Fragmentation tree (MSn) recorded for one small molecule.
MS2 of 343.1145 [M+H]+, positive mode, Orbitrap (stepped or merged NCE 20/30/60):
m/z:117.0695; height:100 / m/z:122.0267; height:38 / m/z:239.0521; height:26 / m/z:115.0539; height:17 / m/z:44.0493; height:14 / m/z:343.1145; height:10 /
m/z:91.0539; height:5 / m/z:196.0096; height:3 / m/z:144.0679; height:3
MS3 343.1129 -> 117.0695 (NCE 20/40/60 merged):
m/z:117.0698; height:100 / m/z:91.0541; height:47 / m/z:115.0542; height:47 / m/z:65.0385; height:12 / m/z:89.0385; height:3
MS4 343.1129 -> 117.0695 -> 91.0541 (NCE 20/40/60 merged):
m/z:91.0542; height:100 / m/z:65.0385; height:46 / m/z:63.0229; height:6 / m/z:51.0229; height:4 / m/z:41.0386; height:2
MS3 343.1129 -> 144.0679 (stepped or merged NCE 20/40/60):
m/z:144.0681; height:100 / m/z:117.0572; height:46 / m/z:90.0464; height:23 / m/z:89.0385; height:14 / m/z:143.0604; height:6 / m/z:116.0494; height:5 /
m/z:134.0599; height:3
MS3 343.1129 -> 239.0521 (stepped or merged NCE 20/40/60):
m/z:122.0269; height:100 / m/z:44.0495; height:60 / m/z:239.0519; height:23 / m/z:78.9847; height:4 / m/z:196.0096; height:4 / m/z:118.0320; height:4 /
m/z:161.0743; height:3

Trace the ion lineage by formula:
C15H23N2O3S2+ -(C6H14N2O3S2)-> C9H9+ -(C2H2)-> C7H7+
C15H23N2O3S2+ -(C8H8)-> C7H15N2O3S2+
FORMULA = C15H22N2O3S2
SMILES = CN(CC(=O)N1CCSC(c2ccccc2)CC1)S(C)(=O)=O
